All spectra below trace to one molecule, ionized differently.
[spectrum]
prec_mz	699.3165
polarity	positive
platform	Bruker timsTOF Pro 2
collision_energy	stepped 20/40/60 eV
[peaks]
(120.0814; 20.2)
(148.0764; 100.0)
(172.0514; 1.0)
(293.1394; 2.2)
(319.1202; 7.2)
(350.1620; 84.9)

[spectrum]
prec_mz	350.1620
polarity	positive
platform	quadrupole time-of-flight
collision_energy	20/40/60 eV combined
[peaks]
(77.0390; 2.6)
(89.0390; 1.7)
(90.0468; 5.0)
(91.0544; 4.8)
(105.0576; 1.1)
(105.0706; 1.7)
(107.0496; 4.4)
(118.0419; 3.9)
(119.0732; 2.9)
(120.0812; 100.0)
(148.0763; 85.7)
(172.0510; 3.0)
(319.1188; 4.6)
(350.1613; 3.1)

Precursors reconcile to 349.1546 from 699.3165 as [2M+H]+, 349.1547 from 350.1620 as [M+H]+.
formula: C19H19N5O2
fragments: from the [2M+H]+ precursor, 350.1620 C19H20N5O2+; 319.1202 C18H15N4O2+; 148.0764 C9H10NO+; 120.0814 C8H10N+
smiles: c1cccc(-n2ncc(C(=O)N(C)Cc3ccc(C(=O)NC)cc3)n2)c1
